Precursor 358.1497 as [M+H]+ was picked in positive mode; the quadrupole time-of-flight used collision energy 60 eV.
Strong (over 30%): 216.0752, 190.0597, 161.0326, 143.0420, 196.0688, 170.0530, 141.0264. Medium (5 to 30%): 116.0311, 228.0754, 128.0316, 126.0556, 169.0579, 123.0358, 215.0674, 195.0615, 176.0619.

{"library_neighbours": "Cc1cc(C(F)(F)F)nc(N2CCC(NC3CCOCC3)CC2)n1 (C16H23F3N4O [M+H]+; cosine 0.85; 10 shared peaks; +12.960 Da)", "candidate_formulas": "C10H24FN7O2S2 (+2.0 ppm), C15H18F3N5O2 (+3.3 ppm), C10H19ClF3N9 (+5.7 ppm), C12H22F3N5O2S (-6.2 ppm), C21H16FN5 (+9.7 ppm); 63 CHNOPSFCl formulas within 10 ppm", "formula": "C15H18F3N5O2", "smiles": "CNC(=O)C1CC(=O)N(C2CN(c3nc(C)cc(C(F)(F)F)n3)C2)C1", "name": "N-methyl-1-{1-[4-methyl-6-(trifluoromethyl)pyrimidin-2-yl]azetidin-3-yl}-5-oxopyrrolidine-3-carboxamide"}
